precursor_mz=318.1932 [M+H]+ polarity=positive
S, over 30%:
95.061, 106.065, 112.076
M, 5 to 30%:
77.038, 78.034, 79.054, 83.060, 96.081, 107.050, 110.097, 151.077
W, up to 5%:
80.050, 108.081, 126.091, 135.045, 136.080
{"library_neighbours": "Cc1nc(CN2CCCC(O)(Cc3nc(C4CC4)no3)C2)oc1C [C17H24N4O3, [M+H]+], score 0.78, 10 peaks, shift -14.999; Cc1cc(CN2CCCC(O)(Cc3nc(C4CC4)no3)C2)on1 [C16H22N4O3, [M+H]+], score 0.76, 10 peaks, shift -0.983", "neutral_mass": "317.1852", "formula": "C16H23N5O2", "fragments": "112.076 C6H10NO+, 106.065 C7H8N+, 95.061 C5H7N2+", "smiles": "Cn1ccnc1CN1CCCC(O)(Cc2nc(C3CC3)no2)C1", "instrument": "Bruker timsTOF Pro 2", "collision_energy": "60 eV", "ccs": "176.8"}
